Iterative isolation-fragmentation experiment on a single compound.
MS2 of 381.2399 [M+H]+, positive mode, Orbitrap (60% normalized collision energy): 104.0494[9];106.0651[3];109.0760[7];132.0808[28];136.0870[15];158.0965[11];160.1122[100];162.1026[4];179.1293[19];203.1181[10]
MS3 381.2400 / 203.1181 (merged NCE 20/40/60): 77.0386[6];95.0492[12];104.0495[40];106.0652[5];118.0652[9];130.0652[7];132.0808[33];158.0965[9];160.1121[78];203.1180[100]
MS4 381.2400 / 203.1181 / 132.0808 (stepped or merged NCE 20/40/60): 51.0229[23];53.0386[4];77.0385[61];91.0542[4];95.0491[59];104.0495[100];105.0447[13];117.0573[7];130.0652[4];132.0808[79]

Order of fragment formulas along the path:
C21H29N6O+, minus C9H14N4 gives C12H15N2O+, minus C3H5NO gives C9H10N+
Formula	C21H28N6O
Smiles	c1(N2CCCC(NC(=O)N3CCN(c4ccnc(C)n4)CC3)C2)ccccc1
